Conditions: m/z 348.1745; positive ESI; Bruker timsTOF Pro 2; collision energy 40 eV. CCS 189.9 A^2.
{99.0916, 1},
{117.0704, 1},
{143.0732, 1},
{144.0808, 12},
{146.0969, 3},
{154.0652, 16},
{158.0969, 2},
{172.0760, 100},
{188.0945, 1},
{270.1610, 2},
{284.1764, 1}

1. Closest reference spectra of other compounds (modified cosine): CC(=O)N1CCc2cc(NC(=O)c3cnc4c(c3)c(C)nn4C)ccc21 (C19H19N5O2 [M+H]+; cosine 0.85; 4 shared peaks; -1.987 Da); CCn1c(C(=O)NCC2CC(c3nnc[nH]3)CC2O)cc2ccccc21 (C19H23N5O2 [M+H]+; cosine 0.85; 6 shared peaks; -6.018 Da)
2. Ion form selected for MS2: [M+H]+
3. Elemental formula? C18H25N3O2S
4. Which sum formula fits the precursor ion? C18H26N3O2S+
5. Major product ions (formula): 172.0760 C11H10NO+, 154.0652 C11H8N+, 144.0808 C10H10N+
6. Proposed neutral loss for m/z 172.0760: C7H16N2OS
7. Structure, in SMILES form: N1(C(=O)c2cc3ccccc3n2CC)CCN(CCS(C)=O)CC1
